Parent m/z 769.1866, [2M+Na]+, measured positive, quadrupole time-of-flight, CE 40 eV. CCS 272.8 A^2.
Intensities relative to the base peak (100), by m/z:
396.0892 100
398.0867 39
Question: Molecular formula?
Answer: C19H17ClFN3O2
Question: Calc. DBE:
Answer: 12
